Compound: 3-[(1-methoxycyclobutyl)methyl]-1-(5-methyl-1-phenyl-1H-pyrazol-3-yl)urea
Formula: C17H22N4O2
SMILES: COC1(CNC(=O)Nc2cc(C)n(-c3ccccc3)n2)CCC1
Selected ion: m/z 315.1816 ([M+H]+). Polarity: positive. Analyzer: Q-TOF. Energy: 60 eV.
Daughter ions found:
large [above 30% of base peak]: [117.058	130.066	131.063	200.082	132.074	133.077	77.039	142.053]
medium [5-30%]: [157.076	104.050	67.054	84.081	103.055	160.051	132.045	145.076	116.050	155.061	156.068]
